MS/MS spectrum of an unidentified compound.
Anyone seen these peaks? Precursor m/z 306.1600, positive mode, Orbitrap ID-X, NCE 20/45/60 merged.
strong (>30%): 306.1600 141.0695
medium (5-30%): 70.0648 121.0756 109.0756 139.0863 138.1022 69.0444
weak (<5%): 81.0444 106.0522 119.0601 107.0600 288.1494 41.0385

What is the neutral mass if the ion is [M+H]+? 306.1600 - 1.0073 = 305.1527 Da.
5 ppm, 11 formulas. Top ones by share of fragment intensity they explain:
C19H19N3O -0.3 ppm, 100%
C9H17F2N9O +1.0 ppm, 100%
C16H20FN3O2 -4.0 ppm, 100%
Equal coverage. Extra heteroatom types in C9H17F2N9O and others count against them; C19H19N3O stands (-0.3 ppm, RDBE 12).
Fragments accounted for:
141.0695 C11H9+, loss of C8H11N3O
138.1022 C7H12N3+, loss of C12H8O
121.0756 C7H9N2+, loss of C12H11NO
109.0756 C6H9N2+, loss of C13H11NO
81.0444 C4H5N2+, loss of C15H15NO
70.0648 C4H8N+, loss of C15H12N2O
69.0444 C3H5N2+, loss of C16H15NO
Each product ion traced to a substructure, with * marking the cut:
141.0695 *Cc1cccc2ccccc12
138.1022 *N1CC(Cn2ccnc2)C1
121.0756 *CC(C*)Cn1ccnc1
81.0444 *Cn1ccnc1
It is 1-{3-[(1H-imidazol-1-yl)methyl]azetidin-1-yl}-2-(naphthalen-1-yl)ethan-1-one, C19H19N3O; SMILES string O=C(Cc1cccc2ccccc12)N1CC(Cn2ccnc2)C1.
